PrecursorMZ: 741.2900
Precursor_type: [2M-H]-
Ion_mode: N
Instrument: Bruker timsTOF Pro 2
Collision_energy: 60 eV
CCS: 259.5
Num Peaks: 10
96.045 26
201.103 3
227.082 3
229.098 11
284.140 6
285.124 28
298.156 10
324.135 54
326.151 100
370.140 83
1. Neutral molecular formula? C19H21N3O5
2. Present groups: carboxylic acid; amide; benzene ring; piperidine
3. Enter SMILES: Cc1nc(C)c(C(=O)Nc2cccc(C(=O)N3CCCCC3C(=O)O)c2)o1
4. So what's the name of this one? 1-[3-(2,4-dimethyl-1,3-oxazole-5-amido)benzoyl]piperidine-2-carboxylic acid
